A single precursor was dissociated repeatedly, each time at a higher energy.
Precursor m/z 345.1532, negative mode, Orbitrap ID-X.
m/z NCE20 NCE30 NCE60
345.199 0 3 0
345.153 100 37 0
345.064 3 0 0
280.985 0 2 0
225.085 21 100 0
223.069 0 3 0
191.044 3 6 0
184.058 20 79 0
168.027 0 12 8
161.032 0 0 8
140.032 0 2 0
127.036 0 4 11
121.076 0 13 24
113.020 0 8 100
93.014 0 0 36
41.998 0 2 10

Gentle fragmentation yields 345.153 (C18H19F2N4O-) as the main ion, while stronger fragmentation makes 113.020 (C6H3F2-) the main ion.
{"adduct": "[M-H]-", "fragments": "225.085 C11H11F2N2O-; 184.058 C9H8F2NO-; 168.027 C8H4F2NO-; 127.036 C7H5F2-; 121.076 C7H9N2-; 113.020 C6H3F2-; 93.014 C6H2F-; 41.998 CNO-", "formula": "C18H20F2N4O", "smiles": "c1(F)cc(F)cc(CNC(=O)CN2CCn3nc(C4CC4)cc3C2)c1"}
